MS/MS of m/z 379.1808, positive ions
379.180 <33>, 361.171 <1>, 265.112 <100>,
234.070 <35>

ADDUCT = [M+H]+
CANDIDATE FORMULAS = C18H26N4O3S (+2.5 ppm), C17H28ClFN2O4 (+3.6 ppm), C13H24F2N8OS (-7.0 ppm), C22H28ClFO2 (-7.0 ppm); 78 CHNOPSFCl formulas within 10 ppm
FORMULA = C18H26N4O3S
FRAGMENTS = 265.112 C12H17N4OS+; 234.070 C11H12N3OS+
SMILES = Cc1nn(C)c(=O)c(-c2nc(CN(C)C3(CO)CCOCC3)cs2)c1C
INSTRUMENT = Bruker timsTOF Pro 2
COLLISION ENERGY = 20 eV
CCS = 186.8
